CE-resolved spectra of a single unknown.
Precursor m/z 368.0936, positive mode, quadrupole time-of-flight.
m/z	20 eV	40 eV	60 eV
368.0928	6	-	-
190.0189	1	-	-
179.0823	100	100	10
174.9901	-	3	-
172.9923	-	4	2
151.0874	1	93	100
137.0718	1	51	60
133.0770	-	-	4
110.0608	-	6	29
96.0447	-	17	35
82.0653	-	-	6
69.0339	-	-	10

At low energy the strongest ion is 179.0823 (C9H11N2O2+), but at high energy 151.0874 (C8H11N2O+) outgrows it.
ADDUCT: [M+H]+
FRAGMENTS: 179.0823 C9H11N2O2+; 151.0874 C8H11N2O+; 137.0718 C7H9N2O+; 96.0447 C5H6NO+
FORMULA: C17H19Cl2N3O2
SMILES: O=C(CCc1c(C)nc(C)[nH]c1=O)NCCc1ccc(Cl)cc1Cl
NAME: N-[2-(2,4-dichlorophenyl)ethyl]-3-(2,4-dimethyl-6-oxo-1,6-dihydropyrimidin-5-yl)propanamide
